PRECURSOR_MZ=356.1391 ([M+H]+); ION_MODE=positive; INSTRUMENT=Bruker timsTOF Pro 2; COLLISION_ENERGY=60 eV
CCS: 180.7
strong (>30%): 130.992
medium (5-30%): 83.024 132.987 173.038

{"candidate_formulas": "C14H27ClFN3S2 (-0.2 ppm), C14H21N5O4S (+1.1 ppm), C16H22ClF4NO (-2.2 ppm), C15H14FN9O (+3.6 ppm), C13H25NO8S (+4.9 ppm); 72 CHNOPSFCl formulas within 10 ppm", "formula": "C14H21N5O4S", "precursor_ion": "C14H22N5O4S+", "fragments": "173.038 C6H9N2O2S+, 130.992 C3H3N2O2S+, 83.024 C3H3N2O+", "groups": "alcohol, sulfonamide, pyrrolidine, pyrazole", "smiles": "CCc1noc(C2CC(O)CN2S(=O)(=O)c2cnn(C(C)C)c2)n1"}
